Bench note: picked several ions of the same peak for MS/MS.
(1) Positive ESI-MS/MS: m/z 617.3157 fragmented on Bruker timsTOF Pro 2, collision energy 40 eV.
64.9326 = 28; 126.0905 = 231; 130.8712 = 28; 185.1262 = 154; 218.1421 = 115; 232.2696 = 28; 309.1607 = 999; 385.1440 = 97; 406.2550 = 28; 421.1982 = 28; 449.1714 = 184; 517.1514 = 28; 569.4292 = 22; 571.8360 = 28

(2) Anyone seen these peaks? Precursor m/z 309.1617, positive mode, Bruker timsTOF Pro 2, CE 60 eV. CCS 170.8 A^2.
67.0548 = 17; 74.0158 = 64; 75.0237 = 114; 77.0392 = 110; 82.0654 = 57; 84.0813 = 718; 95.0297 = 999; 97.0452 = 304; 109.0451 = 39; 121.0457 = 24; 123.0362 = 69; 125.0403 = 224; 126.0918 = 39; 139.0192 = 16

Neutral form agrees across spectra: 308.1542 from 617.3157 as [2M+H]+, 308.1544 from 309.1617 as [M+H]+.
FORMULA: C16H21FN2O3
FRAGMENTS: from the [M+H]+ precursor, 125.0403 C7H6FO+; 97.0452 C6H6F+; 95.0297 C6H4F+; 84.0813 C5H10N+; 82.0654 C5H8N+
SMILES: CC(=O)N1CCC(NC(=O)CCOc2ccc(F)cc2)CC1
